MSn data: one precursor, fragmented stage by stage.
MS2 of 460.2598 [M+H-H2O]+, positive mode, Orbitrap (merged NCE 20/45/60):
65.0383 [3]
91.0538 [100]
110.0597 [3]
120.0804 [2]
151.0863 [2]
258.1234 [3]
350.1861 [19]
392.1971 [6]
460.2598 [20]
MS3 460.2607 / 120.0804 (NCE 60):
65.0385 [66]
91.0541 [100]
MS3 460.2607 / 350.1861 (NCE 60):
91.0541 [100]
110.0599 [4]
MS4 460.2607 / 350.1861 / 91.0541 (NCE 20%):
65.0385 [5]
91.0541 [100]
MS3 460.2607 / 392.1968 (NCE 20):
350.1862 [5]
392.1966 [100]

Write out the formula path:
C28H34N3O3+, minus C20H24N2O3 gives C8H10N+
C28H34N3O3+, minus C7H10O gives C21H24N3O2+, minus C14H17N3O2 gives C7H7+
C28H34N3O3+, minus C5H8 gives C23H26N3O3+
1. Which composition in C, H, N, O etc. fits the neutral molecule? C28H35N3O4
2. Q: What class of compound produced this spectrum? Benzenoids > Benzene and substituted derivatives > Benzoic acids and derivatives
3. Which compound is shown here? 1-ACETYL-N-BENZYL-4-(N-CYCLOPENTYL4-METHOXYBENZAMIDO)PIPERIDINE-4-CARBOXAMIDE
4. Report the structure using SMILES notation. COc1ccc(C(=O)N(C2CCCC2)C2(C(=O)NCc3ccccc3)CCN(C(C)=O)CC2)cc1
